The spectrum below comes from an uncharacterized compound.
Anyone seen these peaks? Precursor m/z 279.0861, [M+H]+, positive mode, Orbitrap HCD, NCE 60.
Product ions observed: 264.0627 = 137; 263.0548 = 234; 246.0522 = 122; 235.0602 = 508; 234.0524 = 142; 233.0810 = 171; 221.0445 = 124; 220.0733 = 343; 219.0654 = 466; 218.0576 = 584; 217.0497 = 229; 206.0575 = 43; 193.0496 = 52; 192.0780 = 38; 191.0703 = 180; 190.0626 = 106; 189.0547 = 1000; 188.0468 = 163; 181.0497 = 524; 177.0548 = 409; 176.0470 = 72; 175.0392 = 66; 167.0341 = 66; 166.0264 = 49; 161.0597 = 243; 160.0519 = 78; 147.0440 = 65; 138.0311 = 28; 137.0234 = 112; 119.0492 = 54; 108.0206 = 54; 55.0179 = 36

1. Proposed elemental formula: C14H14O6
2. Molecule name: 3-(5,7-dimethoxy-4-oxochromen-2-yl)propanoic acid
3. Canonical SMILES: COc1cc(OC)c2c(=O)cc(CCC(=O)O)oc2c1
